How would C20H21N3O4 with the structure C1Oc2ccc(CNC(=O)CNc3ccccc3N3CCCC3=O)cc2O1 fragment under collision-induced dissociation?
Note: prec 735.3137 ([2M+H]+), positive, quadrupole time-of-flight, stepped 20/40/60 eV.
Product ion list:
mz | Rel. Int. | ion
:-: | :-: | :-:
368.160 | 74 | C20H22N3O4+
350.151 | 100 | C20H20N3O3+
189.102 | 5 | C11H13N2O+
135.044 | 35 | C8H7O2+
115.076 | 2 | 
